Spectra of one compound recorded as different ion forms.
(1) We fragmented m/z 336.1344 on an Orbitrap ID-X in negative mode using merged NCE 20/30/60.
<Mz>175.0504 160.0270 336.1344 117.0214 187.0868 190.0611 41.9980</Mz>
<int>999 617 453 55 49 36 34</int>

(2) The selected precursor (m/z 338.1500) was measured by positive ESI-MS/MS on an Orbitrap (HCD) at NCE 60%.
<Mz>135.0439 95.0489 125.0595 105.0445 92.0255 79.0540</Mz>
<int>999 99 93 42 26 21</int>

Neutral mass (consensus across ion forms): 337.1417 from 336.1344 as [M-H]-; 337.1427 from 338.1500 as [M+H]+
Question: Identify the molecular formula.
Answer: C19H19N3O3
Question: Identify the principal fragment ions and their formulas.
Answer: from the [M+H]+ precursor, 135.0439 C8H7O2+, 95.0489 C6H7O+
Question: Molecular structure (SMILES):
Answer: COc1ccc(C(=O)Nc2nnc(Cc3ccc(C)cc3C)o2)cc1
